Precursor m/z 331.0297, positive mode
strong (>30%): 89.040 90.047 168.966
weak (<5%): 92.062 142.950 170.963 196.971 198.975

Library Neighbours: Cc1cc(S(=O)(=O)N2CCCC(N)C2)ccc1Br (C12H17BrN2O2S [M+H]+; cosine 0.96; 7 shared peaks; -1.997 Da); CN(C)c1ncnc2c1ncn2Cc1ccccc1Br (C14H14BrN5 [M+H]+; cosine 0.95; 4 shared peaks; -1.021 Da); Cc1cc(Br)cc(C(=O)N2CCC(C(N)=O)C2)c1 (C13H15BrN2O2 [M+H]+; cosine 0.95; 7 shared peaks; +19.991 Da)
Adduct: [M+H]+
Formula: C12H15BrN2O4
Fragments: 168.966 C7H6Br+; 90.047 C7H6+; 89.040 C7H5+
Smiles: OC(=O)CCNC(=O)NCc1ccc(Br)cc1OC
Instrument: Bruker timsTOF Pro 2
Collision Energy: 60 eV
Ccs: 166.6
